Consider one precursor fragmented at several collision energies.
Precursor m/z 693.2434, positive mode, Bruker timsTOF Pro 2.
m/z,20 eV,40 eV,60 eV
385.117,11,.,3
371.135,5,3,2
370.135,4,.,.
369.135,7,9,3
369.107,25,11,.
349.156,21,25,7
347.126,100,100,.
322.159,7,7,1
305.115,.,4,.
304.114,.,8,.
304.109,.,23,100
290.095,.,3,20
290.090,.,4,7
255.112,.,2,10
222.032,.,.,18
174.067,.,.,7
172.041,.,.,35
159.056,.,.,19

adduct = [2M+H]+
fragments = 347.126 C18H15N6O2+, 172.041 C10H6NO2+, 159.056 C9H7N2O+
formula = C18H14N6O2
smiles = Cn1nnnc1-c1cccc(NC(=O)c2cc(-c3ccccc3)on2)c1
